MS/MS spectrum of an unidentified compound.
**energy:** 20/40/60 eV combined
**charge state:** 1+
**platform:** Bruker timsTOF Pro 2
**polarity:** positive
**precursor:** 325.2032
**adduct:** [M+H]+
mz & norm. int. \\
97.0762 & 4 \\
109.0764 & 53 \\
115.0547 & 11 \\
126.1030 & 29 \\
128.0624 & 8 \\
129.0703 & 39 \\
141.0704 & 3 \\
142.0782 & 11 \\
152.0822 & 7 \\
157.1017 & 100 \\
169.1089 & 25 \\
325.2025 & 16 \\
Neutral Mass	324.1950
Precursor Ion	C19H25N4O+
Fragments	169.1089 C7H13N4O+; 157.1017 C12H13+; 129.0703 C10H9+; 126.1030 C6H12N3+; 109.0764 C6H9N2+
Formula	C19H24N4O
Rdbe	10
Groups	urea; benzene ring; pyrazole
Smiles	C1CCc2cccc3c2C1CC3NC(=O)NCCc1ccnn1C
